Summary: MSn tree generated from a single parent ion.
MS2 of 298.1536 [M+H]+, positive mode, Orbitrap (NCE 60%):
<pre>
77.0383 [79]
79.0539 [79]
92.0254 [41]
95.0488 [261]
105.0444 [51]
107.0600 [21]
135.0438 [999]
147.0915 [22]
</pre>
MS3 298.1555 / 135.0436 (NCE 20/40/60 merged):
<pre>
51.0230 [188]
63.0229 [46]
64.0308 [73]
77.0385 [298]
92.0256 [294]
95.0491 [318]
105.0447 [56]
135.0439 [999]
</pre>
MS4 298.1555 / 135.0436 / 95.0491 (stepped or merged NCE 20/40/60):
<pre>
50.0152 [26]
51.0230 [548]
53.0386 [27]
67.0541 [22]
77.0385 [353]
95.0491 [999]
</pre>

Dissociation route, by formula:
C17H20N3O2+, minus C9H13N3 gives C8H7O2+, minus C2O gives C6H7O+
FORMULA: C17H19N3O2
SMILES: c1ccc(N2CCC(NC(=O)c3ccccc3OC)C2)nc1
